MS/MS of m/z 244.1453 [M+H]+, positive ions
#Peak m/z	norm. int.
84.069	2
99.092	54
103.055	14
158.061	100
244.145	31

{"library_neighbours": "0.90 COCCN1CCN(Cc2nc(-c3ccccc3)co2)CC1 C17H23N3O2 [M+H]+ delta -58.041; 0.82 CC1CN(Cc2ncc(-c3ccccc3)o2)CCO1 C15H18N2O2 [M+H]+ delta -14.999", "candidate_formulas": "C6H19ClFN7 (+2.4 ppm), C12H22NO2P (-3.3 ppm), C14H17N3O (+3.5 ppm); 8 CHNOPSFCl formulas within 10 ppm", "formula": "C14H17N3O", "fragments": "158.061 C10H8NO+, 99.092 C5H11N2+", "rdbe": "8", "smiles": "c1nc(CN2CCNCC2)oc1-c1ccccc1", "instrument": "Bruker timsTOF Pro 2", "collision_energy": "20 eV", "ccs": "160.9"}
